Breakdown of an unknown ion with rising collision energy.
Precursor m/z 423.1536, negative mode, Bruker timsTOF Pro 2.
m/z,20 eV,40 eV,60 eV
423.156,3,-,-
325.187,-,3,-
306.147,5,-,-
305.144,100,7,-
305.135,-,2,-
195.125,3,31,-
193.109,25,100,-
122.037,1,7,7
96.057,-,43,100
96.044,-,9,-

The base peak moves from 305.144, C15H21N4OS-, at the lowest energy to 96.057, C4H6N3-, at the highest.
Adduct: [M-H]-
Fragments: 305.144 C15H21N4OS-; 96.057 C4H6N3-
Formula: C19H28N4O3S2
Smiles: Cc1cc(NC(=O)CN(Cc2ccc(C)s2)C(C)C)n(C2CCS(=O)(=O)C2)n1
